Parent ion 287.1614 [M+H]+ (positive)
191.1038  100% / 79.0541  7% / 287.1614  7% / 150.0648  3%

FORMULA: C14H18N6O
FRAGMENTS: 191.1038 C8H11N6+; 79.0541 C6H7+
RDBE: 9
CLASS: Nucleoside and nucleotide analogues / Cyclopentyl nucleosides
GROUPS: alcohol; imidazole; pyrimidine
SMILES: Nc1nc(NC2CC2)c2ncn(C3C=CC(CO)C3)c2n1
NAME: abacavir
INSTRUMENT: Orbitrap ID-X
COLLISION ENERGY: NCE 30%
